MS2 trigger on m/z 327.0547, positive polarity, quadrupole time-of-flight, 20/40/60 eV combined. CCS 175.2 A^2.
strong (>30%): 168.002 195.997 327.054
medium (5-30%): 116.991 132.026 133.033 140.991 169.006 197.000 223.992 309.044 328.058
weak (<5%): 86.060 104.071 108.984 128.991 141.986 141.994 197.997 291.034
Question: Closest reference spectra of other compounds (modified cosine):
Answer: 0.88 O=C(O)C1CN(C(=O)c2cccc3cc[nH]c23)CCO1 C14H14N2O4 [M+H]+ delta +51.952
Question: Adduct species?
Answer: [M+H]+
Question: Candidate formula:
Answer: C14H12ClFN2O4
Question: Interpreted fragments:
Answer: 309.044 C14H11ClFN2O3+; 223.992 C10H4ClFNO2+; 195.997 C9H4ClFNO+; 168.002 C8H4ClFN+; 133.033 C8H4FN+; 132.026 C8H3FN+; 104.071 C4H10NO2+
Question: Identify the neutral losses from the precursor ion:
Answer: H2O (water) to 309.044
Question: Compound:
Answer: (3S,4S)-1-[3-(3-chloro-2-fluorophenyl)-1,2-oxazole-5-carbonyl]pyrrolidine-3,4-diol
Question: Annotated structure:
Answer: c1ccc(-c2cc(C(=O)N3CC(O)C(O)C3)on2)c(F)c1Cl
